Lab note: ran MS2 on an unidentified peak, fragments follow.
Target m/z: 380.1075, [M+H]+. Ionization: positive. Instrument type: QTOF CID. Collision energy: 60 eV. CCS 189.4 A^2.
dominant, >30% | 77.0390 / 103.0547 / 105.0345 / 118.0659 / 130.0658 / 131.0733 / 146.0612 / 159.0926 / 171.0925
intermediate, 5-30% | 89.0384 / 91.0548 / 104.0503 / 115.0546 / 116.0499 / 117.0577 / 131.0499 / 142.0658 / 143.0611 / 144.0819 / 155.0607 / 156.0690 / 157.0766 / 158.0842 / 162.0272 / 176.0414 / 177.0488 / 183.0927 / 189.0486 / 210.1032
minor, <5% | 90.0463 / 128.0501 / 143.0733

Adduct [M+H]+ -> M = 380.1075 - 1.0073 = 379.1002 Da
Mass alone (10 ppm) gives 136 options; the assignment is C20H17N3O3S, error +3.1 ppm, RDBE 14.
Here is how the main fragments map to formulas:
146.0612 C9H8NO+, loss of C11H10N2O2S
131.0733 C9H9N+, loss of C11H9N2O3S
130.0658 C9H8N+, loss of C11H10N2O3S
118.0659 C8H8N+, loss of C12H10N2O3S
77.0390 C6H5+, loss of C14H13N3O3S; phenyl
Likely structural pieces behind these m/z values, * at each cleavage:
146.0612 *c1cc(-c2ccccc2)on1
77.0390 *c1ccccc1
The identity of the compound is Cc1cccc(-n2ccnc2S(=O)(=O)Cc2cc(-c3ccccc3)on2)c1, formula C20H17N3O3S.
